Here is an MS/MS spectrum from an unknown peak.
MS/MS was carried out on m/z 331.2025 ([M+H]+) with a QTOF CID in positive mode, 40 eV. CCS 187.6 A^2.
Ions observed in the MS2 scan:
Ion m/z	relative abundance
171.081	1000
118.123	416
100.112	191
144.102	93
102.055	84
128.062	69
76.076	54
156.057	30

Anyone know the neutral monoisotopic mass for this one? 330.1943
Which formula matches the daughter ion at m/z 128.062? C10H8+
Chemical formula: C19H26N2O3
Functional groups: alcohol; methoxy; urea; benzene ring
Annotated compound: 3-(2-hydroxypropyl)-1-[(6-methoxynaphthalen-2-yl)methyl]-3-(propan-2-yl)urea
Propose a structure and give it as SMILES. COc1ccc2cc(CNC(=O)N(CC(C)O)C(C)C)ccc2c1
